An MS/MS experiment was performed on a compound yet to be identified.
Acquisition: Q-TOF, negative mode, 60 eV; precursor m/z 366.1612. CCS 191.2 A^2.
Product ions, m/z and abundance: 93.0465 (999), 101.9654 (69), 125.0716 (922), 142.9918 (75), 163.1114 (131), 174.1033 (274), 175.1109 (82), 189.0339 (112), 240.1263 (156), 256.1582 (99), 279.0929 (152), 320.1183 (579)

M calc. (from [M-H]-): 366.1612 + 1.0073 = 367.1685 Da
Filtering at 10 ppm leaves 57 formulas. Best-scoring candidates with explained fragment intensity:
C24H21N3O 0.0 ppm, 96%
C16H25N5O3S +1.8 ppm, 100%
C10H26N9O2PS +4.6 ppm, 97%
Given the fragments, C16H25N5O3S is the most plausible formula (+1.8 ppm; RDBE 7).
Observed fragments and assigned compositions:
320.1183 C14H18N5O2S-, loss of C2H6O
279.0929 C12H15N4O2S-, loss of C4H9NO
189.0339 C6H9N2O3S-, loss of C10H15N3
125.0716 C6H9N2O-, loss of C10H15N3O2S
93.0465 C5H5N2-, loss of C11H19N3O3S
The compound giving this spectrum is N-(3-cyclohexyl-1-methyl-1H-pyrazol-5-yl)-1-(2-methoxyethyl)-1H-pyrazole-4-sulfonamide, C16H25N5O3S, SMILES COCCn1cc(S(=O)(=O)Nc2cc(C3CCCCC3)nn2C)cn1.
